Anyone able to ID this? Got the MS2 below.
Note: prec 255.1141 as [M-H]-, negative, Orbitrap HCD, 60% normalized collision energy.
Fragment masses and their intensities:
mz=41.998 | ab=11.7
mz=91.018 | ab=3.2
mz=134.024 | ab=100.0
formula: C15H16N2O2
smiles: CCC(=O)Nc1cccc(OCc2cccnc2)c1
